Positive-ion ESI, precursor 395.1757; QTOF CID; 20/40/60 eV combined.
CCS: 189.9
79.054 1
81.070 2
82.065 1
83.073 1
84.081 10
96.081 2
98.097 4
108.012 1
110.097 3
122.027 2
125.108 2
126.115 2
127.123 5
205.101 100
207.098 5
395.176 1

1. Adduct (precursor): [M+H]+
2. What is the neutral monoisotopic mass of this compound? 394.1675
3. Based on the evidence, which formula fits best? C18H26N4O4S
4. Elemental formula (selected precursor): C18H27N4O4S+
5. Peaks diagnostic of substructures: 84.081 = tetrahydropyridinium (piperidine type)
6. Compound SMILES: CCOc1ccccc1-c1noc(CN2CCCCC2CNS(C)(=O)=O)n1
7. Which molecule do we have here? N-[(1-{[3-(2-ethoxyphenyl)-1,2,4-oxadiazol-5-yl]methyl}piperidin-2-yl)methyl]methanesulfonamide
